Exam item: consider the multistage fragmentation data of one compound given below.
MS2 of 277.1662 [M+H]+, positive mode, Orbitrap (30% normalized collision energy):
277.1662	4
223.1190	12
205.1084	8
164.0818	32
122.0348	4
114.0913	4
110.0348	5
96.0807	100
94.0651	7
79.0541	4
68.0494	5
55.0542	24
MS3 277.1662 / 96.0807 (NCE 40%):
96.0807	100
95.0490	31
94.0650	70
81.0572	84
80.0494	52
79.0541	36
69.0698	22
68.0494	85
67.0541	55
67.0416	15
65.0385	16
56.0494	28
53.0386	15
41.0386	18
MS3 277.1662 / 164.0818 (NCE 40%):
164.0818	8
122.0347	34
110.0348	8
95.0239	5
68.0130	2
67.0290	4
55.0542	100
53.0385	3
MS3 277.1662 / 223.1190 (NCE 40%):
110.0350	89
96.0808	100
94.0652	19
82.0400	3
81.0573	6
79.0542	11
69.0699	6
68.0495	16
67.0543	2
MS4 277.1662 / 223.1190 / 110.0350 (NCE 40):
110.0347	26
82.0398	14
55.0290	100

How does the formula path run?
C14H21N4O2+, minus C8H11N3O2 gives C6H10N+
C14H21N4O2+, minus C6H11NO gives C8H10N3O+
C14H21N4O2+, minus C4H6 gives C10H15N4O2+, minus C6H11NO gives C4H4N3O+
FORMULA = C14H20N4O2
SMILES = O=C(Nc1cnn(CC2CC2)c1)N1CC(O)C2(CC2)C1
